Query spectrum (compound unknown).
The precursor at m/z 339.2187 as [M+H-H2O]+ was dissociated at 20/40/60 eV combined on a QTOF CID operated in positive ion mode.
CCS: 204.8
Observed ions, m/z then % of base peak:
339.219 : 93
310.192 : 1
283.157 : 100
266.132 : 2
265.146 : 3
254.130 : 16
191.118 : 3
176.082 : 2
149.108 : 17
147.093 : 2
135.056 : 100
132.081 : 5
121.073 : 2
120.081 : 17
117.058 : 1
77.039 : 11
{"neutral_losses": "C4H8 (butene) to 283.157", "formula": "C20H28N4O2", "groups": "urea; pyridine", "smiles": "CCC(c1ccncc1)N(C)C(=O)NCc1ccc(OC(C)(C)C)nc1", "name": "3-{[6-(tert-butoxy)pyridin-3-yl]methyl}-1-methyl-1-[1-(pyridin-4-yl)propyl]urea"}
